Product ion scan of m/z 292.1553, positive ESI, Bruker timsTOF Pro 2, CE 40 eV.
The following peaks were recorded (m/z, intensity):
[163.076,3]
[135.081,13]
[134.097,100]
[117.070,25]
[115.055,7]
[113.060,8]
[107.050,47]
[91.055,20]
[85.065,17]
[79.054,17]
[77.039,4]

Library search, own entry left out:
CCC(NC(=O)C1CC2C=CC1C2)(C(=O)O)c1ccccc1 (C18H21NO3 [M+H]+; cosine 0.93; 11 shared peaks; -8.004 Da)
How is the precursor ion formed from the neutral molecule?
[M+H]+
Q: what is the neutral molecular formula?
C16H21NO4
Identify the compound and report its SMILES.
CCC(NC(=O)C1CCCOC1)(C(=O)O)c1ccccc1
